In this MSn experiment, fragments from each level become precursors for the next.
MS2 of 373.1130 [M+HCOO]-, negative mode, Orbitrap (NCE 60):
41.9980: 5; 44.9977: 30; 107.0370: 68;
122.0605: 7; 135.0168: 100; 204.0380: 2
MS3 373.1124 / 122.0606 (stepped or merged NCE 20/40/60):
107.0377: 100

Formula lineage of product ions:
C15H16F3N4O4-, minus C8H8F3N3O3 gives C7H8NO-
Suggest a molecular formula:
C14H15F3N4O2
Report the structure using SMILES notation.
COc1cccc(NC(=O)NCCn2ccc(C(F)(F)F)n2)c1
